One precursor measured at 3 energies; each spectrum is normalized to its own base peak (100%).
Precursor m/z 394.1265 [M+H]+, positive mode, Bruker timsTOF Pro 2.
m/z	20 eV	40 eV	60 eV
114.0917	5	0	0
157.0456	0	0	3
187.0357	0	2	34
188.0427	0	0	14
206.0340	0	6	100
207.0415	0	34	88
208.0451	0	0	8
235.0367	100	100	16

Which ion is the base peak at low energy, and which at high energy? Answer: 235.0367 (C13H6F3O+) and 206.0340 (C12H5F3+), respectively.
fragments: 235.0367 C13H6F3O+, 207.0415 C12H6F3+, 206.0340 C12H5F3+, 187.0357 C12H5F2+
formula: C20H18F3NO4
smiles: O=C(O)CN(C(=O)c1ccc(-c2cc(F)c(F)c(F)c2)cc1)C1CCOCC1
name: 2-[N-(oxan-4-yl)-1-{3',4',5'-trifluoro-[1,1'-biphenyl]-4-yl}formamido]acetic acid
